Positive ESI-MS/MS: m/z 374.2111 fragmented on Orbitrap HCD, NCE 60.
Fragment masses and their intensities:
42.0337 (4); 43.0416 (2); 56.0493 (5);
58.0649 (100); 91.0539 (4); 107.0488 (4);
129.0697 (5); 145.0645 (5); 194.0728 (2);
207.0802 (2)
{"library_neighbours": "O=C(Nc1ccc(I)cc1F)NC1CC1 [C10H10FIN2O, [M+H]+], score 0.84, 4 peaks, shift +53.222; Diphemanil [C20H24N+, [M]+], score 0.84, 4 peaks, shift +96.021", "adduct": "[M+H]+", "neutral_mass": "373.2042", "formula": "C25H27NO2", "fragments": "129.0697 C10H9+; 58.0649 C3H8N+; 56.0493 C3H6N+", "class": "Stilbenes", "np_class": "Shikimates and Phenylpropanoids; Flavonoids; Chalcones", "groups": "phenol, secondary amine, benzene ring", "name": "Endoxifen", "smiles": "CCC(=C(c1ccc(O)cc1)c1ccc(OCCNC)cc1)c1ccccc1"}
